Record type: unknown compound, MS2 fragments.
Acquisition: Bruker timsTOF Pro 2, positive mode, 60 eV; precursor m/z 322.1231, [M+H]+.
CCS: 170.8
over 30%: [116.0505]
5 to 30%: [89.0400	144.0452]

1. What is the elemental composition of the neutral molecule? C15H19N3O3S
2. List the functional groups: amide; sulfonamide; benzene ring; indole; piperazine
3. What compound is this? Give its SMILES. CC1CN(C(=O)c2ccc3[nH]ccc3c2)CCN1S(C)(=O)=O
